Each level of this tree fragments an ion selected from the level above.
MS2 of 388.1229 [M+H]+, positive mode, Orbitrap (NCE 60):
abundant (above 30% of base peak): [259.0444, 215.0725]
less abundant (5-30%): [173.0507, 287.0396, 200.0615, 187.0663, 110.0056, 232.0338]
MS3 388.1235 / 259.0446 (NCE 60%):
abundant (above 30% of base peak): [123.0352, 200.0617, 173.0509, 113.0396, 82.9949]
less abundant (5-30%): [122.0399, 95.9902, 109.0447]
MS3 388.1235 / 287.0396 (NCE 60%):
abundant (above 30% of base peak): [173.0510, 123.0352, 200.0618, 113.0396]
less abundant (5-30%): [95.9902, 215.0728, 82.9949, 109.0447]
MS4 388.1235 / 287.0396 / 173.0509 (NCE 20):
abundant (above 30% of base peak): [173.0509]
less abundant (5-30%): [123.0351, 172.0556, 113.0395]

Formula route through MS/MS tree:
C18H19FN5O2S+, minus C6H11NO2 gives C12H8FN4S+
C18H19FN5O2S+, minus C5H11NO gives C13H8FN4OS+
Which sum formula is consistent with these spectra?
C18H18FN5O2S
Name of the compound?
2-{[6-(4-fluorophenyl)-[1,2,4]triazolo[4,3-b]pyridazin-3-yl]sulfanyl}-N-[(oxolan-2-yl)methyl]acetamide
2D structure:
O=C(CSc1nnc2ccc(-c3ccc(F)cc3)nn12)NCC1CCCO1
